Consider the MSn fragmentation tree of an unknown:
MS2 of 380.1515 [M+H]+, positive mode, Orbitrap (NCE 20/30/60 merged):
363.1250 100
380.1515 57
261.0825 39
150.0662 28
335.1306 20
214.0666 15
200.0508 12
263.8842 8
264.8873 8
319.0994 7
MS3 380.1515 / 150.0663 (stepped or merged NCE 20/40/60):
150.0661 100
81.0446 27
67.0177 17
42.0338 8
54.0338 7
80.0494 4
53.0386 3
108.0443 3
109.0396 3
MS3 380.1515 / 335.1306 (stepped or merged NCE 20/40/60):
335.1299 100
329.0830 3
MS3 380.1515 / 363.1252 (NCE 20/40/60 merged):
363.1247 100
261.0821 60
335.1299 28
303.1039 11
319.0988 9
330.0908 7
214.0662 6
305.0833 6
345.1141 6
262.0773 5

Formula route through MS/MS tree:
C20H19FN5O2+, minus C13H11FN2O gives C7H8N3O+
C20H19FN5O2+, minus CH3NO gives C19H16FN4O+
C20H19FN5O2+, minus H3N gives C20H16FN4O2+
What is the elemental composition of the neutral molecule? C20H18FN5O2
Common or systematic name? NVP-HSP990
Structural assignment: COc1cccc(-c2cc(F)ccc2C2Cc3nc(N)nc(C)c3C(=O)N2)n1
